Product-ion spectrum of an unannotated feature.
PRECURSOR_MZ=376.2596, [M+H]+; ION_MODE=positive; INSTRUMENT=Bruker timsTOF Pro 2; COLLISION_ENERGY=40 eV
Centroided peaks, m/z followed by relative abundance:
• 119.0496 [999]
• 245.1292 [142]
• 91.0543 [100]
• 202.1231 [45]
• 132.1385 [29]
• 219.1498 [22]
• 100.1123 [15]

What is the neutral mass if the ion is [M+H]+? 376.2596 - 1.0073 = 375.2523 Da.
21 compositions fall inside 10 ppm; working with C21H33N3O3 (+0.4 ppm; RDBE 7).
Interpreting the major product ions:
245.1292 C14H17N2O2+, loss of C7H17NO
202.1231 C13H16NO+, loss of C8H18N2O2
119.0496 C8H7O+, loss of C13H27N3O2
91.0543 C7H7+, loss of C14H27N3O3
Which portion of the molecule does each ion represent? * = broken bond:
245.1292 *C(=O)NC1CCN(C(=O)c2ccc(C)cc2)CC1
202.1231 *C1CCN(C(=O)c2ccc(C)cc2)CC1
119.0496 *C(=O)c1ccc(C)cc1
91.0543 *c1ccc(C)cc1
Annotation: COC(CNC(=O)NC1CCN(C(=O)c2ccc(C)cc2)CC1)C(C)(C)C, C21H33N3O3
